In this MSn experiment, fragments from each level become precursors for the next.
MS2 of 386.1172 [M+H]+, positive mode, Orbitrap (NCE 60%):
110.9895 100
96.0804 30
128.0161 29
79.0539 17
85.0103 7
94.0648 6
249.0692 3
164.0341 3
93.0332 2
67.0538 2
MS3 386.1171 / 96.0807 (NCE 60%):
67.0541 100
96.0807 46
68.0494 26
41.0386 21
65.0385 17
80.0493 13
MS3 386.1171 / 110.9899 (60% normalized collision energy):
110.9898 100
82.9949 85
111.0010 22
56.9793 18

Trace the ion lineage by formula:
C19H20N3O4S+, minus C13H10N2O4S gives C6H10N+
C19H20N3O4S+, minus C14H17N3O3 gives C5H3OS+
1. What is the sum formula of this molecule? C19H19N3O4S
2. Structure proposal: O=C(NC1CC2CC1N(C(=O)Nc1ccc3c(c1)OCO3)C2)c1cccs1
